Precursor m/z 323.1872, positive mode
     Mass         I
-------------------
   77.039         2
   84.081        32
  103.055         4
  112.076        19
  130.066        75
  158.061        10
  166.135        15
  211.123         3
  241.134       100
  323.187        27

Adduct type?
[M+H]+
Mass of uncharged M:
322.1794
Formulas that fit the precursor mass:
C19H22N4O (+1.7 ppm), C19H30S2 (+3.2 ppm), C17H27N2O2P (-3.4 ppm), C9H23FN10S (-3.9 ppm), C12H27N4O4P (+9.1 ppm); 25 CHNOPSFCl formulas within 10 ppm
Formula:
C19H22N4O
Fragment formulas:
241.134 C15H17N2O+; 211.123 C14H15N2+; 166.135 C9H16N3+; 158.061 C10H8NO+; 130.066 C9H8N+; 112.076 C6H10NO+; 84.081 C5H10N+
Calc. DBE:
11
Can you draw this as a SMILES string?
Cc1cnn(CC2CCCN2C(=O)Cc2c[nH]c3ccccc23)c1
Give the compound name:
2-(1H-indol-3-yl)-1-{2-[(4-methyl-1H-pyrazol-1-yl)methyl]pyrrolidin-1-yl}ethan-1-one
Which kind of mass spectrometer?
Bruker timsTOF Pro 2
CE:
stepped 20/40/60 eV
Collision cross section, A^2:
176.0
